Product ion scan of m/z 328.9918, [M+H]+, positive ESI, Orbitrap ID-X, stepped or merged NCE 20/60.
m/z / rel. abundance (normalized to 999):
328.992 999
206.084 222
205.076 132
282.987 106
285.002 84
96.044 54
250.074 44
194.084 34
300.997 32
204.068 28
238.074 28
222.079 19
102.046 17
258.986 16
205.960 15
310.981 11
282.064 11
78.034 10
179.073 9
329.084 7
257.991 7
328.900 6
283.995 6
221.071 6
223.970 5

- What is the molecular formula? C15H9BrN2O2
- Structure, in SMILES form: O=C(O)c1cc(-c2ccccn2)nc2ccc(Br)cc12
